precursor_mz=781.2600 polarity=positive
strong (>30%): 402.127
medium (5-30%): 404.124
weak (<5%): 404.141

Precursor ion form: [2M+Na]+. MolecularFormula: C18H22FN3O3S. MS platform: Bruker timsTOF Pro 2. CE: 40 eV. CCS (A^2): 258.2.
